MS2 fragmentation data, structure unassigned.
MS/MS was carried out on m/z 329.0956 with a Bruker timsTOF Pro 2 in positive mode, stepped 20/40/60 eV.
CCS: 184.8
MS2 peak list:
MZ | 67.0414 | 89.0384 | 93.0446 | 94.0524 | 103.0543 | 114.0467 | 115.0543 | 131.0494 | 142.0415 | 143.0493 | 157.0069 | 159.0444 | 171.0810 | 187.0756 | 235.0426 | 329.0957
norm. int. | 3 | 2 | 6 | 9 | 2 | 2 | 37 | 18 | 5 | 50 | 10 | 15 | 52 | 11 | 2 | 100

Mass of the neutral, [M+H]+ basis: 329.0956 - 1.0073 = 328.0883 Da
Candidates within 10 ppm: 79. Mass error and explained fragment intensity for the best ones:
C8H18FN6O3PS +0.2 ppm, 100%
C17H16N2O3S +0.5 ppm, 100%
C14H17FN2O4S -3.0 ppm, 100%
Tie-break: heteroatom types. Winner C17H16N2O3S (+0.5 ppm, RDBE 11); runner-up C14H17FN2O4S needs more element kinds.
Peak-by-peak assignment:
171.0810 C12H11O+, loss of C5H6N2O2S
157.0069 C5H5N2O2S+, loss of C12H12O
143.0493 C10H7O+, loss of C7H10N2O2S
142.0415 C10H6O+, loss of C7H11N2O2S
115.0543 C9H7+, loss of C8H10N2O3S
94.0524 C5H6N2+, loss of C12H11O3S
93.0446 C5H5N2+, loss of C12H12O3S
Correct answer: CCOc1ccc2cc(S(=O)(=O)Nc3ccncc3)ccc2c1 with formula C17H16N2O3S
